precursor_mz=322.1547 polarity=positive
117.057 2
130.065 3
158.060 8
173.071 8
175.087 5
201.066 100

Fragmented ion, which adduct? [M+H]+
So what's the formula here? C19H19N3O2
RDB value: 12
Report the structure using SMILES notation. O=C(NCCc1ccccc1)NCc1ccc(-c2ccco2)nc1
MS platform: Orbitrap ID-X
CE: 45% (normalized)
